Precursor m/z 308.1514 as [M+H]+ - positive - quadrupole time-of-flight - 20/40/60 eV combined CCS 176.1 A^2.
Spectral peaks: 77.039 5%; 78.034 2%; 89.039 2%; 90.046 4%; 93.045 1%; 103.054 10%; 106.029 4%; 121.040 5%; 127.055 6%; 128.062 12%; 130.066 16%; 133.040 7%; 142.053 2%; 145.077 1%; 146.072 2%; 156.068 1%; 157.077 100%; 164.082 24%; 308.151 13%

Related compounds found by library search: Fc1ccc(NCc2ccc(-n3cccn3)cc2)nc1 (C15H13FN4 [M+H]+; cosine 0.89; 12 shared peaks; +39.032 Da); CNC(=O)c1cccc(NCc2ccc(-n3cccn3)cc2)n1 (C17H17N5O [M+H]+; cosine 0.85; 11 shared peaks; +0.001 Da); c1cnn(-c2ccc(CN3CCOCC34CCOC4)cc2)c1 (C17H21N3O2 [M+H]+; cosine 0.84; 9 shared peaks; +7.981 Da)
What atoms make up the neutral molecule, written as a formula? C17H17N5O
What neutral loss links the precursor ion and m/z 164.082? C9H8N2
Characteristic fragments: 77.039 = phenyl
What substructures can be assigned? amide; benzene ring; pyridine; pyrazole
Chemical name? N-methyl-2-({[4-(1H-pyrazol-1-yl)phenyl]methyl}amino)pyridine-3-carboxamide
Annotation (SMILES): C(=O)(NC)c1cccnc1NCc1ccc(-n2cccn2)cc1
